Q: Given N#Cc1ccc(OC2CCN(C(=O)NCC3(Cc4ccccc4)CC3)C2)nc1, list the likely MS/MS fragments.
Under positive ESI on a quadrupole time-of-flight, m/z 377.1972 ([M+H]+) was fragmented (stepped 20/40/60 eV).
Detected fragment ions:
large	70.0655 [C4H8N+],145.1021 [C11H13+],216.0775 [C11H10N3O2+],377.1981 [C22H25N4O2+]
medium	91.0549 [C7H7+],96.0450 [C5H6NO+],105.0704 [C8H9+],117.0706 [C9H9+],121.0404 [C6H5N2O+],173.0719 [C10H9N2O+],190.0980 [C10H12N3O+],233.1041 [C11H13N4O2+]
Collision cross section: 194.5
